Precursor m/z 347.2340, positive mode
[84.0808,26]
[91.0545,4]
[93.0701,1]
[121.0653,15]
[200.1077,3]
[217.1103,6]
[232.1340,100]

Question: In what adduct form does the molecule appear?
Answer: [M+H]+
Question: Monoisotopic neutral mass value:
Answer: 346.2256
Question: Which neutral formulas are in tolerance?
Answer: C17H31FN2O4 (-0.2 ppm), C20H30N2O3 (+3.1 ppm), C17H32ClFN4 (-9.3 ppm); 19 CHNOPSFCl formulas within 10 ppm
Question: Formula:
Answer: C20H30N2O3
Question: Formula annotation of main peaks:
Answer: 232.1340 C14H18NO2+, 217.1103 C13H15NO2+, 121.0653 C8H9O+, 91.0545 C7H7+, 84.0808 C5H10N+
Question: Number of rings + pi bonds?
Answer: 7
Question: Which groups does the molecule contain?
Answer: amide; methoxy; tertiary amine; benzene ring; morpholine; pyrrolidine
Question: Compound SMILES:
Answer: C1(CN2CC(C)OC(C)C2)CCCN1C(=O)Cc1ccccc1OC
Question: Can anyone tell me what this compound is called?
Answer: 1-{2-[(2,6-dimethylmorpholin-4-yl)methyl]pyrrolidin-1-yl}-2-(2-methoxyphenyl)ethan-1-one
Question: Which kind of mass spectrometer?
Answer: Bruker timsTOF Pro 2
Question: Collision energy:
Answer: 40 eV
Question: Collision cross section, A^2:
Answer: 182.3
